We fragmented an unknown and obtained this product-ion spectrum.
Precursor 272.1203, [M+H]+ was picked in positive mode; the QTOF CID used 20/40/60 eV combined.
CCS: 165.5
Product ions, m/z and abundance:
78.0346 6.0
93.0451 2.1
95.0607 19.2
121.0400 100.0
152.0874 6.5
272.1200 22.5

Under [M+H]+, neutral M equals 272.1203 - 1.0073 = 271.1130 Da.
How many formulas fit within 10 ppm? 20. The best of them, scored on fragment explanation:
C12H15F2N3O2 -0.8 ppm, 100%
C13H19FNO2P -2.7 ppm, 100%
C15H14FN3O +3.4 ppm, 100%
C8H11F2N9 +9.1 ppm, 100%
Both C15H14FN3O and C8H11F2N9 annotate the same product ions, yet the formula is C15H14FN3O (+3.4 ppm, RDBE 10).
So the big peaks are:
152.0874 C9H11FN+, loss of C6H4N2O
121.0400 C6H5N2O+, loss of C9H10FN
95.0607 C5H7N2+, loss of C10H8FNO
Candidate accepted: O=C(Nc1cccnc1)NC1(c2cccc(F)c2)CC1, C15H14FN3O.
